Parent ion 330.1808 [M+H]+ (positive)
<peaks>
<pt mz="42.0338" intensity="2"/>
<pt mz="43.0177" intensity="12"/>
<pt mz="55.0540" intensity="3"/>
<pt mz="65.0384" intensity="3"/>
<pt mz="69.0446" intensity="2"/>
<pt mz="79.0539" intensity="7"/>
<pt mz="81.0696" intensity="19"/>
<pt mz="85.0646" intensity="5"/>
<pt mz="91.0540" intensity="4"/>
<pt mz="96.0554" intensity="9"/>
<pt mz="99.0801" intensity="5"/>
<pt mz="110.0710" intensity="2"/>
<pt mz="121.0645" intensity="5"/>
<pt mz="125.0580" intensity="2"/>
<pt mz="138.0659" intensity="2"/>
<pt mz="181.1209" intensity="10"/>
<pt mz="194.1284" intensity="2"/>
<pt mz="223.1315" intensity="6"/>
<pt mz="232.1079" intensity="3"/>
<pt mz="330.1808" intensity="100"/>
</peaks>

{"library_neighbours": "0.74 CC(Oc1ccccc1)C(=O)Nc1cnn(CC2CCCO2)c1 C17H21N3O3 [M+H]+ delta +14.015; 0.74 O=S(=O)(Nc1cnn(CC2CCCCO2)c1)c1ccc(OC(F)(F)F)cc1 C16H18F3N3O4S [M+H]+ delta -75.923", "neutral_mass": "329.1739", "candidate_formulas": "C15H27ClF3NO (+0.6 ppm), C18H23N3O3 (-1.3 ppm), C11H29ClN5O2P (-3.7 ppm), C12H29Cl2N5O (-4.2 ppm); 18 CHNOPSFCl formulas within 5 ppm", "formula": "C18H23N3O3", "fragments": "223.1315 C11H17N3O2+, 181.1209 C9H15N3O+, 121.0645 C8H9O+, 99.0801 C6H11O+, 96.0554 C4H6N3+, 81.0696 C6H9+, 79.0539 C6H7+, 43.0177 C2H3O+", "smiles": "O1CCCCC1Cn1cc(NC(=O)COc2ccccc2C)cn1", "instrument": "Orbitrap ID-X, MSn scans merged into one pseudo-MS2", "collision_energy": "NCE 20/40/45/60 merged"}
